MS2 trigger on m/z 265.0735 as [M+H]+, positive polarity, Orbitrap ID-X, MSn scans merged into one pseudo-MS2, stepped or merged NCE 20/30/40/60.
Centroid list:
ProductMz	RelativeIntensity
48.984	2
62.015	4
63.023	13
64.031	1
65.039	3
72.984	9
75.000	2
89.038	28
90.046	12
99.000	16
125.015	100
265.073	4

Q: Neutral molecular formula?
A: C13H13ClN2O2
Q: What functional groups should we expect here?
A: carboxylic acid; benzene ring; pyrazole; aryl chloride
Q: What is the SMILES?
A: Cc1nn(Cc2ccc(Cl)cc2)c(C)c1C(=O)O
